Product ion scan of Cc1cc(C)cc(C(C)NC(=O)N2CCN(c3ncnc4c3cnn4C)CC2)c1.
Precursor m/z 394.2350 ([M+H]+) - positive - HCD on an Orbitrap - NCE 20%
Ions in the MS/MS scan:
strong (>30%): 133.1008 219.1351 262.1408
weak (<5%): 245.1150 394.2340
